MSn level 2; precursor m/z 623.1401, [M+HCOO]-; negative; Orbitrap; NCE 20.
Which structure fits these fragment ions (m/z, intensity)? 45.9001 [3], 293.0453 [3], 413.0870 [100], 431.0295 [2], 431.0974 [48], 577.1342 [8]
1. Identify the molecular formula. C30H26O12
2. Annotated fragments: 577.1342 C30H25O12-, 431.0974 C21H19O10-, 413.0870 C21H17O9-, 293.0453 C17H9O5-
3. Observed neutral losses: CH2O2 (formic acid from the adduct) to 577.1342
4. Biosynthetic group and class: Shikimates and Phenylpropanoids / Flavonoids
5. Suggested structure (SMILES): O=C(C=Cc1ccc(O)cc1)OC1C(c2c(O)cc(O)c3c(=O)cc(-c4ccc(O)cc4)oc23)OC(CO)C(O)C1O
6. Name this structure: Vitexin 2''-O-p-coumarate
7. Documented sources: Trigonella foenum-graecum
